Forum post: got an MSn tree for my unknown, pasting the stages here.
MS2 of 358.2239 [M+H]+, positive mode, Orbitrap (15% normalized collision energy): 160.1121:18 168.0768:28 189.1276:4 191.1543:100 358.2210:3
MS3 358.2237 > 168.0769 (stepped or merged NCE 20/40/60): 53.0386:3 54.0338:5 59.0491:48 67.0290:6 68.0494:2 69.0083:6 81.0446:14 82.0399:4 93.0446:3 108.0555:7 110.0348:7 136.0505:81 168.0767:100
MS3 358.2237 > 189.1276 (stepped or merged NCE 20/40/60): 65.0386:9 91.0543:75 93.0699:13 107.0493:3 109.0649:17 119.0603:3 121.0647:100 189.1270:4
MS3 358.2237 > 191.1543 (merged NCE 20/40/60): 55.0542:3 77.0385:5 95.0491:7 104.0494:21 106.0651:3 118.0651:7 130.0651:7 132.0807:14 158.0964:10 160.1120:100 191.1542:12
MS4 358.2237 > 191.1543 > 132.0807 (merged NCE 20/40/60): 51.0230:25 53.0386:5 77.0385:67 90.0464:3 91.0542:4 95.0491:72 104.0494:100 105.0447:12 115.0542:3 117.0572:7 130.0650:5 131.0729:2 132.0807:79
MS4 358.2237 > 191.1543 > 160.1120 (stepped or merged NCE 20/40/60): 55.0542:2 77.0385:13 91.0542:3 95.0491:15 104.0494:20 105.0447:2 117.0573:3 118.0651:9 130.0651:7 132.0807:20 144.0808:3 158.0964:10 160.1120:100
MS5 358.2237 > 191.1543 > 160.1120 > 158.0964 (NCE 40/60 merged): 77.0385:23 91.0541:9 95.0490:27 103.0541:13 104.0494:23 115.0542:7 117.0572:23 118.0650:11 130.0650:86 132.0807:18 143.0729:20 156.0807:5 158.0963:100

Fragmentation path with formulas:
C19H28N5O2+ -(C12H18N2)-> C7H10N3O2+
C19H28N5O2+ -(C7H9N3O2)-> C12H19N2+ -(C3H9N)-> C9H10N+
C19H28N5O2+ -(C7H9N3O2)-> C12H19N2+ -(CH5N)-> C11H14N+ -(H2)-> C11H12N+
1. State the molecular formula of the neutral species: C19H27N5O2
2. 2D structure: COCCn1ccc(NC(=O)N(C)C2CCCN(c3ccccc3)C2)n1
